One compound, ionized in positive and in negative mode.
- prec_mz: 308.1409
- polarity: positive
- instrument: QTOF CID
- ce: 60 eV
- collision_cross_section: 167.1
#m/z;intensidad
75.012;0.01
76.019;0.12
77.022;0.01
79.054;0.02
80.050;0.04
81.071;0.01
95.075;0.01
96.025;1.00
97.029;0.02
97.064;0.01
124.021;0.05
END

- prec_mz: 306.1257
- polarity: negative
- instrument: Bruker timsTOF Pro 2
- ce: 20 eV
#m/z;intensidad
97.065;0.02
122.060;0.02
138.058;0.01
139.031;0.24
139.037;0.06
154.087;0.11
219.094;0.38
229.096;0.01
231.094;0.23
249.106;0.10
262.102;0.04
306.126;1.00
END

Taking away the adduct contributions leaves 307.1336 from 308.1409 as [M+H]+, 307.1330 from 306.1257 as [M-H]-.
MolecularFormula:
C15H18FN3O3
Key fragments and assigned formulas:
from the [M+H]+ precursor, 124.021 C6H3FNO+, 96.025 C5H3FN+
Structure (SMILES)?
CNC(=O)C12CCOCC1CN(C(=O)c1ccc(F)cn1)C2
Assigned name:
(3aR,7aR)-2-(5-fluoropyridine-2-carbonyl)-N-methyl-octahydropyrano[3,4-c]pyrrole-7a-carboxamide
